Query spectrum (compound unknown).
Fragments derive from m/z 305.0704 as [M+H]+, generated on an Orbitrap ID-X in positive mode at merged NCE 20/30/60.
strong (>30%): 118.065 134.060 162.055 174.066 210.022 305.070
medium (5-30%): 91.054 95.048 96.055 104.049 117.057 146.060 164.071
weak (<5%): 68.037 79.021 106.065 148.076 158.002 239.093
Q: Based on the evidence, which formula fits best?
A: C13H12N4O3S
Q: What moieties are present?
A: lactam; aniline nitrogen; sulfonamide; benzene ring
Q: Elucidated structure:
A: O=C1CCc2cc(S(=O)(=O)Nc3cccnn3)ccc2N1
